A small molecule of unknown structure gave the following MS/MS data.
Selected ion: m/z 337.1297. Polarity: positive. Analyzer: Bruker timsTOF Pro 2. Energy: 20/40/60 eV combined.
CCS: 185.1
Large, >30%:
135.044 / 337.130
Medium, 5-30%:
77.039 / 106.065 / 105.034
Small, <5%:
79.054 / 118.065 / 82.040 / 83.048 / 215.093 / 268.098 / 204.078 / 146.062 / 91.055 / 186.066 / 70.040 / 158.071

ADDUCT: [M+H]+
FORMULA: C18H16N4O3
SMILES: O1COc2ccc(CN(C(=O)Cn3cncn3)c3ccccc3)cc21
